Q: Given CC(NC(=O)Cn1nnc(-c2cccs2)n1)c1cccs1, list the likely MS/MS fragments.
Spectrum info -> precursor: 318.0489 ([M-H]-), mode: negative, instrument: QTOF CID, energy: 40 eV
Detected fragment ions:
```
(74.004,0.08)
(74.007,0.04)
(80.980,0.07) = C4HS-
(82.997,0.68) = C4H3S-
(94.996,0.33) = C5H3S-
(107.992,1.00) = C5H2NS-
(123.002,0.64)
(151.009,0.35) = C5H3N4S-
```
Collision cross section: 175.7
